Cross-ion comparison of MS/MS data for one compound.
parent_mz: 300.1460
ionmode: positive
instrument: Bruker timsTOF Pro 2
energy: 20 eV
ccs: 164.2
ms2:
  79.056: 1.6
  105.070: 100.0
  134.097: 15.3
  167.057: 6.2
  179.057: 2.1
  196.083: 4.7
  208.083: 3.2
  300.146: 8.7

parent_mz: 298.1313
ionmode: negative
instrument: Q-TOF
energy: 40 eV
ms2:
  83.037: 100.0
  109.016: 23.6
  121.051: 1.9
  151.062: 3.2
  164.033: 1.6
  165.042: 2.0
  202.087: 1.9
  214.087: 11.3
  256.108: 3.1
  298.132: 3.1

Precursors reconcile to 299.1387 from 300.1460 as [M+H]+, 299.1386 from 298.1313 as [M-H]-.
Molecular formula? C15H17N5O2
Main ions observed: from the [M+H]+ precursor, 208.083 C8H10N5O2+; 196.083 C7H10N5O2+; 167.057 C6H7N4O2+; 134.097 C9H12N+; 105.070 C8H9+
What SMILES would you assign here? Cc1ccc(CN2CC(C(=O)Nc3nnc[nH]3)CC2=O)cc1
